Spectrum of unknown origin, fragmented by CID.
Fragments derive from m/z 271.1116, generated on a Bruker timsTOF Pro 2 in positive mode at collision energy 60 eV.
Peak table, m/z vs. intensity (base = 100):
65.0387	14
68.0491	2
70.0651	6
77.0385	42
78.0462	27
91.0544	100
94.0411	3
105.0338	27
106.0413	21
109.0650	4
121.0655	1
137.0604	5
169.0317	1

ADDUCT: [M+H]+
NEUTRAL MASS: 270.1038
PRECURSOR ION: C12H19N2O3S+
FRAGMENTS: 109.0650 C7H9O+; 106.0413 C7H6O+; 105.0338 C7H5O+; 91.0544 C7H7+; 78.0462 C6H6+; 77.0385 C6H5+; 70.0651 C4H8N+
DIAGNOSTIC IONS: 77.0385 = phenyl; 70.0651 = pyrrolinium (proline/pyrrolidine immonium)
FORMULA: C12H18N2O3S
RDBE: 5
GROUPS: methoxy; secondary amine; sulfonamide; benzene ring; pyrrolidine
SMILES: COc1ccc(S(=O)(=O)NC2CCNC2)cc1C
